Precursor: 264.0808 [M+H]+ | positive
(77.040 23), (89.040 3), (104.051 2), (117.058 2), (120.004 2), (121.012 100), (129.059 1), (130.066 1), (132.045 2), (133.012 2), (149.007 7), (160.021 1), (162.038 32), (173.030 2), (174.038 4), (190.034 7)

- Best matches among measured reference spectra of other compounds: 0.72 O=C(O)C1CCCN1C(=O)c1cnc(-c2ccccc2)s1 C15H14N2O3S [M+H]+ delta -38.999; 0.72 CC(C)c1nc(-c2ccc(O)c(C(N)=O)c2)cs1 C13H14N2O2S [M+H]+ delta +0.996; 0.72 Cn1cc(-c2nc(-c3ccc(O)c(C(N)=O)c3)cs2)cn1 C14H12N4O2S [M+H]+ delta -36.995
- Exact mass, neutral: 263.0728
- Candidate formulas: C12H13N3O2S (+2.6 ppm), C9H11F2N3O4 (+6.7 ppm), C7H13F4N3OS (+7.5 ppm); 30 CHNOPSFCl formulas within 10 ppm
- What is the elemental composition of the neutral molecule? C12H13N3O2S
- Any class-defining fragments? 77.040 = phenyl
- Tentative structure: c1c(-c2csc(CCN)n2)ccc(O)c1C(N)=O
- Name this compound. 5-[2-(2-aminoethyl)-1,3-thiazol-4-yl]-2-hydroxybenzamide
- MS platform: Bruker timsTOF Pro 2
- CE: 60 eV
